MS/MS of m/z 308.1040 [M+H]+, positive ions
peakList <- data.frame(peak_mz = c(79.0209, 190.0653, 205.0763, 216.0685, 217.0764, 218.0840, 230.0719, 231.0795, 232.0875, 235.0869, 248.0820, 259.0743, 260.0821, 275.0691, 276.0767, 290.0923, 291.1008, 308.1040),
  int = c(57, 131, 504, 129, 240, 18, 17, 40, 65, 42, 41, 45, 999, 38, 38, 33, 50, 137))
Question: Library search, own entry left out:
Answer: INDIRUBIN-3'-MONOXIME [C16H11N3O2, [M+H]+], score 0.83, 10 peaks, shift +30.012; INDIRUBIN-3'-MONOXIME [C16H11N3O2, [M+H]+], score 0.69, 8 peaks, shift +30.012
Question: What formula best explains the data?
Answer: C17H13N3O3
Question: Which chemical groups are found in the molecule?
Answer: methoxy, benzene ring, indole
Question: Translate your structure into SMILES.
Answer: c1ccc2[nH]c(-c3c(O)[nH]c4ccc(OC)cc34)c(N=O)c2c1
Question: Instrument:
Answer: Orbitrap ID-X, MSn scans merged into one pseudo-MS2
Question: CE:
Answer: merged NCE 20/30/40/60
